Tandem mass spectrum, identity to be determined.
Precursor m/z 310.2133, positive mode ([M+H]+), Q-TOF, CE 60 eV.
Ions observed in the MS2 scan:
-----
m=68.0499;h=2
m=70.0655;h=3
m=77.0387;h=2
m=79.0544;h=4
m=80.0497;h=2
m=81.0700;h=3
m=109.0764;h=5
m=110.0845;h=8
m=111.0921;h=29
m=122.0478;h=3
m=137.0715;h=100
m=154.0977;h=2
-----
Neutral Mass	309.2052
Precursor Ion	C16H28N3O3+
Formula	C16H27N3O3
Smiles	CCOC1CC(O)(CNC(=O)c2c(C)nn(C)c2C)C1(C)C
